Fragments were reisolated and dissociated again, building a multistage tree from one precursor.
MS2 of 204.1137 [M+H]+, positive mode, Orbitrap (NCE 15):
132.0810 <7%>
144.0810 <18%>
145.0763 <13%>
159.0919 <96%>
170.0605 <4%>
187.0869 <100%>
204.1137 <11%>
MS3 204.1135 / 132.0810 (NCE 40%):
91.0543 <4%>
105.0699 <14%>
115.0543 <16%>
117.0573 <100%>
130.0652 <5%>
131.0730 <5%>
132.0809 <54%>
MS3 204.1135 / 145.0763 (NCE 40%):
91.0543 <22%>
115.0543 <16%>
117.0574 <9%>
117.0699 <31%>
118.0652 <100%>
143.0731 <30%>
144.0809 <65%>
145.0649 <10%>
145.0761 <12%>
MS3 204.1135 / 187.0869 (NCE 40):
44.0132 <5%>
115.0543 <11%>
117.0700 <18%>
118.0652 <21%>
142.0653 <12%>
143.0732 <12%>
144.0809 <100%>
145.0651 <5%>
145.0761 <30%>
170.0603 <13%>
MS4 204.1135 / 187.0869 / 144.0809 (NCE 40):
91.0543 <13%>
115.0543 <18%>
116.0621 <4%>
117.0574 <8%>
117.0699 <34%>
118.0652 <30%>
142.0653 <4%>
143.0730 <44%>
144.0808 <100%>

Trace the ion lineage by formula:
C11H14N3O+, minus C2H4N2O gives C9H10N+
C11H14N3O+, minus C2H5NO gives C9H9N2+
C11H14N3O+, minus H3N gives C11H11N2O+, minus CHNO gives C10H10N+
Based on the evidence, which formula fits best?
C11H13N3O
Structure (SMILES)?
NC(=O)C(N)Cc1c[nH]c2ccccc12
What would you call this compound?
L-Tryptophanamide
